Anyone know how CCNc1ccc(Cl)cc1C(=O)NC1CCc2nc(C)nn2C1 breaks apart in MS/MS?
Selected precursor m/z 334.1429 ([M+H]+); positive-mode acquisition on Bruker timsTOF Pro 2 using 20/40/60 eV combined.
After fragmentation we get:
(128.0500;7)
(136.0874;11)
(153.1138;9)
(164.0267;100)
(182.0373;46)
(334.1432;51)
CCS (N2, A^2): 183.0
